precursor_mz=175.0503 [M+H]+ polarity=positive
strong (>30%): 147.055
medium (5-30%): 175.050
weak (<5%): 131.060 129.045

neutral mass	174.0429
candidate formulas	C9H6N2O2 (+0.6 ppm), C6H10ClF3 (+4.1 ppm), C4H9F3N2S (-4.8 ppm)
formula	C9H6N2O2
fragments	147.055 C8H7N2O+, 129.045 C8H5N2+
neutral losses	CO (carbon monoxide) to 147.055, CH2O2 (formic acid (or H2O + CO)) to 129.045
smiles	c1(C(=O)O)ccc2cccnc2n1
instrument	Orbitrap ID-X
collision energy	NCE 30
